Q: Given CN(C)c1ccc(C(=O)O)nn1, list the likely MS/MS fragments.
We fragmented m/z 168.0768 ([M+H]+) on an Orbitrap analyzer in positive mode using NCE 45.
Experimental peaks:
medium [5–30 %]: 44.0493 [C2H6N+]	66.0335	68.0492	79.0288 [C4H3N2+]	81.0444 [C4H5N2+]	168.0769 [C7H10N3O2+] | tall [> 30 %]: 42.0337 [C2H4N+]	79.0413	93.0445 [C5H5N2+]	94.0649	95.0601	122.0599
